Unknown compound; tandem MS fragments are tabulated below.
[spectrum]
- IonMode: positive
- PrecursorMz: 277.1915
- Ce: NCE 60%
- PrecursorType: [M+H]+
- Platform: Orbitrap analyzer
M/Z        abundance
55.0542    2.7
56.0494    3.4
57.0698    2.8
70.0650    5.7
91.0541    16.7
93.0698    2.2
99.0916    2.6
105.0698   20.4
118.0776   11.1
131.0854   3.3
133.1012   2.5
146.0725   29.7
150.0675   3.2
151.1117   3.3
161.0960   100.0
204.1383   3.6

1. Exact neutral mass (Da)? 276.1838
2. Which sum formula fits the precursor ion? C16H25N2O2+
3. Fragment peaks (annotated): 161.0960 C11H13O+; 146.0725 C10H10O+; 118.0776 C9H10+
4. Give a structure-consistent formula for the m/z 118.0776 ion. C9H10+
5. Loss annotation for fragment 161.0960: C5H12N2O
6. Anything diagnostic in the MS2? 57.0698 = butyl cation
7. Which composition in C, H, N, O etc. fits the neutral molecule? C16H24N2O2
8. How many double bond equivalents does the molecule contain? 6
9. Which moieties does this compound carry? amide, alcohol, secondary amine, benzene ring
10. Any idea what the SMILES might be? CC(C)(C)c1ccc(C(=O)N2CCNCC(O)C2)cc1
